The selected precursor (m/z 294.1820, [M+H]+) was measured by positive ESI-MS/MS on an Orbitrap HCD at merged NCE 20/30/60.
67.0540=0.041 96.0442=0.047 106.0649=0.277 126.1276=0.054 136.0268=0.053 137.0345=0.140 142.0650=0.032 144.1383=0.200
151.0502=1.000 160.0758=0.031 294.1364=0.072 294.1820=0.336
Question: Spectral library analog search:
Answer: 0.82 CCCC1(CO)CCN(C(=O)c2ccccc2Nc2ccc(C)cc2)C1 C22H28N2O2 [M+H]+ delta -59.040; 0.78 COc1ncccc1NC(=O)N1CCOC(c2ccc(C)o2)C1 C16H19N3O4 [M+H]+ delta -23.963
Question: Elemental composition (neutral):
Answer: C15H23N3O3
Question: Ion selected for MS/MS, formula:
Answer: C15H24N3O3+
Question: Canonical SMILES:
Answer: COc1cc(NC(=O)N2CCC(O)CC(C)(C)C2)ccn1
